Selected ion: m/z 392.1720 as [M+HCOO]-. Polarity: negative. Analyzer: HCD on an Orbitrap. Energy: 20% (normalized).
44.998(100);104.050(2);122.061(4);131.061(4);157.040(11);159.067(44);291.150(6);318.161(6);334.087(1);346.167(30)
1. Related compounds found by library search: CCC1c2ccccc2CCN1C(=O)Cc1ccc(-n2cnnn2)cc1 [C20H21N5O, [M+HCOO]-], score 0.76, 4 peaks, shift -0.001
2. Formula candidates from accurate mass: C10H27F2N7S2 (+0.2 ppm), C14H28F3NO3S (-1.2 ppm), C17H27F2NO2S (+2.1 ppm), C20H21N5O (-2.3 ppm); 20 CHNOPSFCl formulas within 5 ppm
3. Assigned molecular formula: C20H21N5O
4. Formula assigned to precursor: C21H22N5O3-
5. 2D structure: CC1(c2ccccc2)CC(NC(=O)Cc2ccc(-n3cnnn3)cc2)C1
